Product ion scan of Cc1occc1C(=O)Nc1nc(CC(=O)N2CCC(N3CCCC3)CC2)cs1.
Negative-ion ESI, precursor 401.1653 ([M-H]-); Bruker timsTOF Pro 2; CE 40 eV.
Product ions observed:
81.0351 9 C5H5O-
81.0381 3
138.9978 14 C5H3N2OS-
149.0355 48
219.0251 12
220.1446 4
247.0181 21 C11H7N2O3S-
266.1346 2 C13H20N3OS-
293.1451 49 C14H21N4OS-
401.1668 100 C20H25N4O3S-
Ion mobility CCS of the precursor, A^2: 196.9
